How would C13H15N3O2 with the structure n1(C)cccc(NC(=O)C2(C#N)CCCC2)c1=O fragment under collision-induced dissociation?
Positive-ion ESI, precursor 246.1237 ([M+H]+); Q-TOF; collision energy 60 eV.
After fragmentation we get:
strong (>30%): 67.054 [C5H7+] 78.034 [C5H4N+] 80.050 [C5H6N+] 81.044 [C4H5N2+] 92.037 [C5H4N2+] 95.061 [C5H7N2+] 135.056 [C7H7N2O+]
medium (5-30%): 65.038 [C5H5+] 67.041 [C4H5N+] 68.050 [C4H6N+] 77.039 [C6H5+] 105.044 [C6H5N2+] 107.060 [C6H7N2+] 108.045 [C6H6NO+] 123.056 [C6H7N2O+] 124.063 [C6H8N2O+]
CCS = 156.1
